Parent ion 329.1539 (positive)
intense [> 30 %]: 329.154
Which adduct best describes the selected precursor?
[M+H]+
Monoisotopic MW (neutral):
328.1470
Formula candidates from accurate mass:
C16H20N6S (-1.2 ppm), C15H21F5O2 (+1.4 ppm), C17H26Cl2N2 (-2.1 ppm), C13H26F2N2OS2 (+3.5 ppm), C14H26ClFO5 (+4.1 ppm); 25 CHNOPSFCl formulas within 5 ppm
Suggest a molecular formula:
C16H20N6S
RDB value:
10
Structure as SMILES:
Cc1ccnc(N2CC3CN(c4nc(C5CC5)ns4)CC3C2)n1
Instrument:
Orbitrap ID-X
Energy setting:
NCE 20%
